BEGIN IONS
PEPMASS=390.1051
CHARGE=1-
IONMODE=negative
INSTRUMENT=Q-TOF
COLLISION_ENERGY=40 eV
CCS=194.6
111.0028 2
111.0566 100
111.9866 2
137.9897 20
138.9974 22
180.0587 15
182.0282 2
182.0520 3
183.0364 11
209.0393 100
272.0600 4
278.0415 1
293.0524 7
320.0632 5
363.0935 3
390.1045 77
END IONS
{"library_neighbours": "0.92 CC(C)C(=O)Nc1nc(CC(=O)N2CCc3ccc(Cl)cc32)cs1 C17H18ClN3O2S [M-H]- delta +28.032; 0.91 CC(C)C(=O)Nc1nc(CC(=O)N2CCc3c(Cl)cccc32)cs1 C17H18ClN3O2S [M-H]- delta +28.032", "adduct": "[M-H]-", "candidate_formulas": "C19H22ClN3O2S (+0.6 ppm), C14H17ClF3N7O (-2.9 ppm), C15H15F2N9S (-3.9 ppm), C11H20ClF6N3O3 (+6.7 ppm); 141 CHNOPSFCl formulas within 10 ppm", "formula": "C19H22ClN3O2S", "precursor_ion": "C19H21ClN3O2S-", "name": "N-{4-[2-(4-chloro-3,3-dimethyl-2,3-dihydro-1H-indol-1-yl)-2-oxoethyl]-1,3-thiazol-2-yl}-2-methylpropanamide", "smiles": "CC(C)C(=O)Nc1nc(CC(=O)N2CC(C)(C)c3c(Cl)cccc32)cs1"}
